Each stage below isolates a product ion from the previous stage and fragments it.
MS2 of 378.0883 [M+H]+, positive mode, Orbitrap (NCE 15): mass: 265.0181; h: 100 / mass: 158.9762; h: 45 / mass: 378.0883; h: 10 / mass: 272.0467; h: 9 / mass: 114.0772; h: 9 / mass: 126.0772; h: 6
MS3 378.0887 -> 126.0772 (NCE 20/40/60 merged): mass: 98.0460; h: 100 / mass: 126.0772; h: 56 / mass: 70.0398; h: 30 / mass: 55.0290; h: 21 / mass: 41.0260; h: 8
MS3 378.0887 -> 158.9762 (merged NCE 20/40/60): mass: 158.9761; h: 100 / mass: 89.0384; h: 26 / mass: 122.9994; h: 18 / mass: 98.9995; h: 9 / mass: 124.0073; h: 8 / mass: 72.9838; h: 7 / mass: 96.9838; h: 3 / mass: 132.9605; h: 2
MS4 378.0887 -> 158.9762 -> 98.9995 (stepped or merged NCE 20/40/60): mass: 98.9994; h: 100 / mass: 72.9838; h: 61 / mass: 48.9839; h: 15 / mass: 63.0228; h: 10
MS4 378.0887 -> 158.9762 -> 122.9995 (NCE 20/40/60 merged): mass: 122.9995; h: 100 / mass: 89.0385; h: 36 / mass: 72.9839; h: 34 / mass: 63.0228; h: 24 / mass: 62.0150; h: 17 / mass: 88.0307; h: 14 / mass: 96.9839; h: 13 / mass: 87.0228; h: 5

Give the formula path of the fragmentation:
C17H18Cl2N5O+ -(C13H10Cl2O)-> C4H8N5+
C17H18Cl2N5O+ -(C10H13N5O)-> C7H5Cl2+ -(C2HCl)-> C5H4Cl+
C17H18Cl2N5O+ -(C10H13N5O)-> C7H5Cl2+ -(ClH)-> C7H4Cl+
Q: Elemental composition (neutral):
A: C17H17Cl2N5O
Q: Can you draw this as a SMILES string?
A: CCn1nnc(NCc2ccccc2OCc2ccc(Cl)cc2Cl)n1
Q: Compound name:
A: N-{2-[(2,4-dichlorobenzyl)oxy]benzyl}-2-ethyl-2H-tetrazol-5-amine
